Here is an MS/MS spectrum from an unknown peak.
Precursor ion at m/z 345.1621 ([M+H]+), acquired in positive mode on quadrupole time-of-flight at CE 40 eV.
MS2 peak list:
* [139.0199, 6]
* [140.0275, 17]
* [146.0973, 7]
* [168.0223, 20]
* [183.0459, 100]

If [M+H]+ is correct, the neutral compound is 345.1621 - 1.0073 = 344.1548 Da.
formula_candidates=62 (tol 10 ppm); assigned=C19H21FN2O3; error=+3.5 ppm; rdbe=10
Key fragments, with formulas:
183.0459 C9H8FO3+, loss of C10H14N2
140.0275 C7H5FO2+, loss of C12H17N2O
139.0199 C7H4FO2+, loss of C12H18N2O
Hence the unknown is c1(OC)ccc(F)c(C(=O)NC2CCN(c3ccccc3)C2)c1OC, corresponding to C19H21FN2O3.
